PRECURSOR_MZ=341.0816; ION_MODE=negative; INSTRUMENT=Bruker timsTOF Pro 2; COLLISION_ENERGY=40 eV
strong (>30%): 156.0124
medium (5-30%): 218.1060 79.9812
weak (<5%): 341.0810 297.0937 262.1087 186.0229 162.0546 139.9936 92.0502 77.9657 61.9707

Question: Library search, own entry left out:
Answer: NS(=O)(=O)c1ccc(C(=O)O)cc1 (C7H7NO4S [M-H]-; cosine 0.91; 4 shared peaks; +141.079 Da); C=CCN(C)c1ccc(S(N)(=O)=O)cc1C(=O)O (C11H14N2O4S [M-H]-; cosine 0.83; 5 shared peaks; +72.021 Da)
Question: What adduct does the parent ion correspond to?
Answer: [M-H]-
Question: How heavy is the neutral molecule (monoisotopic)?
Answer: 342.0886
Question: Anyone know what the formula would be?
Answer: C14H18N2O6S
Question: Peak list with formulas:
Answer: 297.0937 C13H17N2O4S-, 156.0124 C6H6NO2S-, 79.9812 H2NO2S-
Question: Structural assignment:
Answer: COc1ccc(S(N)(=O)=O)cc1C(=O)N1CCC(C)(C(=O)O)C1
